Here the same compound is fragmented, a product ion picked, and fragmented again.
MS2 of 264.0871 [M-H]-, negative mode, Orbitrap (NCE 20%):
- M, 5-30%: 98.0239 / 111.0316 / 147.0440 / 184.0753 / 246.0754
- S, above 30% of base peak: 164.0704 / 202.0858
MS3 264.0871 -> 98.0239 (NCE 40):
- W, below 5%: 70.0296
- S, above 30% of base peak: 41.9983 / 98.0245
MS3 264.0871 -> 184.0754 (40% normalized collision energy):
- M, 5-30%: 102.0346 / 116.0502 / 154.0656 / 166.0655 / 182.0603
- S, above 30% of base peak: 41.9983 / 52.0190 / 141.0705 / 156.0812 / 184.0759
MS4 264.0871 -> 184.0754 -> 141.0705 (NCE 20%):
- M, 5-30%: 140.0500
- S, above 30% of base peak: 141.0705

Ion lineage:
C13H14NO5- -(C9H10O3)-> C4H4NO2-
C13H14NO5- -(CH4O4)-> C12H10NO- -(CHNO)-> C11H9-
{"formula": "C13H15NO5", "class": "Amino acids, peptides, and analogues", "name": "Succinic acid L-phenylalanine", "smiles": "C(=O)(O)C(Cc1ccccc1)NC(=O)CCC(=O)O"}
